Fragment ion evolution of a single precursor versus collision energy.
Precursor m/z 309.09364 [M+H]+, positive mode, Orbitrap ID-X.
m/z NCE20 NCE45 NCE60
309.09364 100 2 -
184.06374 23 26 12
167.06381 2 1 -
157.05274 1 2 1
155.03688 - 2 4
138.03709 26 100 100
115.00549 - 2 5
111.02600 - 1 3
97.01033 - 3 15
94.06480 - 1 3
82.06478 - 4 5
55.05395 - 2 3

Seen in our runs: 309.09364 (C14H18ClN4S+) tops the low-energy scan, 138.03709 (C7H8NS+) tops the high-energy scan.
1. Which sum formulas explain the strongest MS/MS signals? 184.06374 C8H11ClN3+; 138.03709 C7H8NS+
2. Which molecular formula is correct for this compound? C14H17ClN4S
3. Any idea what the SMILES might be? Clc1cnn(CC2CN(Cc3nc4c(s3)CCC4)C2)c1
